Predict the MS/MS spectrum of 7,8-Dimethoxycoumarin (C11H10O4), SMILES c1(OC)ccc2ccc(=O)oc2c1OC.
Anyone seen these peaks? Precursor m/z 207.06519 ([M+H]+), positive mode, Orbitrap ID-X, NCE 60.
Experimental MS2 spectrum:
65.03820 12
89.03817 14
90.04604 32
91.05386 46
102.04604 20 C8H6+
107.04882 72
118.04108 93 C8H6O+
119.04886 19 C8H7O+
121.02802 16
134.03609 11 C8H6O2+
135.04387 27 C8H7O2+
136.05179 9
145.02809 10 C9H5O2+
146.03610 59 C9H6O2+
147.04393 21 C9H7O2+
149.02321 69 C8H5O3+
163.03888 100 C9H7O3+
164.04660 15 C9H8O3+
191.03394 43 C10H7O4+
192.04152 13 C10H8O4+
